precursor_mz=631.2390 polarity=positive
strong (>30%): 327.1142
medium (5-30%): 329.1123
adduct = [2M+Na]+
formula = C16H20N2O2S
rdbe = 8
instrument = Bruker timsTOF Pro 2
collision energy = 20 eV
ccs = 262.9
